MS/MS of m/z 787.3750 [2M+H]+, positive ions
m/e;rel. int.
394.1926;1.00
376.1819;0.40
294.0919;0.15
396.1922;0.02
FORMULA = C18H27N5O3S
INSTRUMENT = Bruker timsTOF Pro 2
COLLISION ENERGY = stepped 20/40/60 eV
CCS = 254.5
